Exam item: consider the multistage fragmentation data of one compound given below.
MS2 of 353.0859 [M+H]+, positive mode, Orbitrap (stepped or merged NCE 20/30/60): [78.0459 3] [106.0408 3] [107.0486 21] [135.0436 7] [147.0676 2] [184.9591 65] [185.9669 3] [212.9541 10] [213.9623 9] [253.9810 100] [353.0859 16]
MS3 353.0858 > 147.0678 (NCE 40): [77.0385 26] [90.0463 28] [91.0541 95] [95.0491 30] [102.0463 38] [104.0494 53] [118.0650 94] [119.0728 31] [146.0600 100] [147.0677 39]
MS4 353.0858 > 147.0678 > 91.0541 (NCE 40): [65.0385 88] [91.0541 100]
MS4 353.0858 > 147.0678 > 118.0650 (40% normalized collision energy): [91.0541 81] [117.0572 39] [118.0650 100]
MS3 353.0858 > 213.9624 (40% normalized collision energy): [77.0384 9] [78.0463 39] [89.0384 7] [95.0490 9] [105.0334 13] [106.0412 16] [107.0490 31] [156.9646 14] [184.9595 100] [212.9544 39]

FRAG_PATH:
C16H22BrN2O2+ -(C7H13BrNO)-> C9H9NO+ -(CHO)-> C8H8N+
C16H22BrN2O2+ -(C8H15N2)-> C8H7BrO2+
What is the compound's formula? C16H21BrN2O2
Translate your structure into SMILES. COc1cc(CNC2CCCCC2)cc(Br)c1OCC#N
